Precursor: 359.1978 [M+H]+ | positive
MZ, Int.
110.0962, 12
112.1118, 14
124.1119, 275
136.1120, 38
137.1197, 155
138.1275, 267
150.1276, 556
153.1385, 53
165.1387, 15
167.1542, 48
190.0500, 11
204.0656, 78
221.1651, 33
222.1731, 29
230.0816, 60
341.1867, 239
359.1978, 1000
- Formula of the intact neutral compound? C20H26N2O4
- Tentative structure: CC(Oc1ccc2c(c1)OCO2)C(=O)N1CC(N2CC3CCCC3C2)C1
- Which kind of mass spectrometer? Orbitrap ID-X
- CE: 20% (normalized)
